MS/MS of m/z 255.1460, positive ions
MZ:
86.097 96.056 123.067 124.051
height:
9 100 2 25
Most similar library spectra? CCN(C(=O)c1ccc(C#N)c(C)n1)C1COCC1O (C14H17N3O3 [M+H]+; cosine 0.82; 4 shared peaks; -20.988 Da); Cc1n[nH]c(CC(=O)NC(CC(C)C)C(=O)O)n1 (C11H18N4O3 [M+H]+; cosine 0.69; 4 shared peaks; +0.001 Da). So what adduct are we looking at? [M+H]+. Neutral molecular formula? C11H18N4O3. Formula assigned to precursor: C11H19N4O3+. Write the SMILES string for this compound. CCCCC(NC(=O)Cc1nc(C)n[nH]1)C(=O)O. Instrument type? Bruker timsTOF Pro 2. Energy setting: 60 eV. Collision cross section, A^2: 166.0.
